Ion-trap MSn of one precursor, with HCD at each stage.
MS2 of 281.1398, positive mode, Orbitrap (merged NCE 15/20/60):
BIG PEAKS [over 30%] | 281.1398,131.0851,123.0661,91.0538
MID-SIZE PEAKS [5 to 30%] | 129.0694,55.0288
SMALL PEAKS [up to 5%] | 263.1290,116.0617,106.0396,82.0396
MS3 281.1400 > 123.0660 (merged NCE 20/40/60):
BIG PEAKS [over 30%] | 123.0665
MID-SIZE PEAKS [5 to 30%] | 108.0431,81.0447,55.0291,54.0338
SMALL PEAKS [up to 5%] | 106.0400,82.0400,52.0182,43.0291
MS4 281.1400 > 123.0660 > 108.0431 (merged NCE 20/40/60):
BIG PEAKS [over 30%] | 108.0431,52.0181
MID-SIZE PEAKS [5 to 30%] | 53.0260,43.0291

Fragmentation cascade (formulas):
C16H17N4O+ -(C11H10O)-> C5H7N4+ -(CH3)-> C4H4N4+
1. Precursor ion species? [M+H]+
2. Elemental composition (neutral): C16H16N4O
3. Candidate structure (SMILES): C1Cc2ccccc2CC1C(=O)Nc1nn(C)cc1C#N
